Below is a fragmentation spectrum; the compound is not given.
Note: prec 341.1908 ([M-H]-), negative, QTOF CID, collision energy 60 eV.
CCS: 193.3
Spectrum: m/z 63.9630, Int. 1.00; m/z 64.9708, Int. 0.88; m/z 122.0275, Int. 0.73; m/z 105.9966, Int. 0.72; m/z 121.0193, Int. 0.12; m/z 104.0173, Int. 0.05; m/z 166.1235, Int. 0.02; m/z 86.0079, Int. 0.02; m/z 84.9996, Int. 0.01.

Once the [M-H]- adduct is accounted for, M = 341.1908 + 1.0073 = 342.1981 Da.
Tolerance 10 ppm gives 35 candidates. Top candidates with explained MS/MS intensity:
C17H30N2O3S +1.1 ppm, 100%
C14H31FN2O4S -2.3 ppm, 96%
C11H31N6O2PS +4.1 ppm, 100%
C10H27FN8O2S +5.6 ppm, 100%
Rather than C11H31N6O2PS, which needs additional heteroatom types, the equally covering C17H30N2O3S is selected (+1.1 ppm, RDBE 4).
MS2 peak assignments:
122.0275 C3H8NO2S-, loss of C14H21NO
121.0193 C3H7NO2S-, loss of C14H22NO
105.9966 C2H4NO2S-, loss of C15H25NO
104.0173 C3H6NOS-, loss of C14H23NO2
64.9708 HO2S-, loss of C17H28N2O
63.9630 O2S-, loss of C17H29N2O
Suggested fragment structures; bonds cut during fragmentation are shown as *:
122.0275 *S(=O)(=O)NC(C)C
121.0193 *S(=O)(=O)NC(C)C
The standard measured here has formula C17H30N2O3S and structure C1CC(S(=O)(=O)NC(C)C)CN1C(=O)C1CC1C1CCCCC1.
